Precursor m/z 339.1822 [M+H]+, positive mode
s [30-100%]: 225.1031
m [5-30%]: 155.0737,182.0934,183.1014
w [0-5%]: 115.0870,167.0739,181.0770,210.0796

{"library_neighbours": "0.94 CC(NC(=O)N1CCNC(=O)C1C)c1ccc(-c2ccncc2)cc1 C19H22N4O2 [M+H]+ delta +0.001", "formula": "C19H22N4O2", "fragments": "225.1031 C14H13N2O+, 210.0796 C13H10N2O+, 183.1014 C8H13N3O2+, 182.0934 C8H12N3O2+, 155.0737 C11H9N+", "smiles": "CC(=O)NC1CN(C(=O)NC(C)c2ccc(-c3ccncc3)cc2)C1", "instrument": "Bruker timsTOF Pro 2", "collision_energy": "40 eV", "ccs": "194.0"}
